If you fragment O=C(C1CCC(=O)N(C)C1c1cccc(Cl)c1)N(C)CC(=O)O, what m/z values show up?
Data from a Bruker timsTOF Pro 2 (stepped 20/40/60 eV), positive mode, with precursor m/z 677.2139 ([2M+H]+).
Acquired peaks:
(151.0295 8) (154.0419 8) (163.0301 12) (177.0090 17) (212.0494 22) (339.1113 100)
